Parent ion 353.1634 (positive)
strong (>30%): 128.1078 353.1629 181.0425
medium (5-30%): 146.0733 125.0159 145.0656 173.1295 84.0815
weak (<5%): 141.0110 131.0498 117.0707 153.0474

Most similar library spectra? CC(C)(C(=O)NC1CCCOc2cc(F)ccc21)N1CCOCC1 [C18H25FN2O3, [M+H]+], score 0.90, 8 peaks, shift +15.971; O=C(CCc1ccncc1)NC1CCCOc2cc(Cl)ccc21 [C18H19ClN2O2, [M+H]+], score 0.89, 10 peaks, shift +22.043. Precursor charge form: [M+H]+. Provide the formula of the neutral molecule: C18H25ClN2O3. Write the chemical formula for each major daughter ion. 181.0425 C10H10ClO+, 173.1295 C8H17N2O2+, 145.0656 C10H9O+, 128.1078 C7H14NO+, 125.0159 C7H6Cl+. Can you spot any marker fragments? 125.0159 = chlorobenzyl. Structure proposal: c1cc2c(cc1Cl)OCCCC2NC(=O)C(C)(C)N1CCOCC1. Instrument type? Bruker timsTOF Pro 2. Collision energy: 20/40/60 eV combined. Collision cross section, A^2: 183.8.
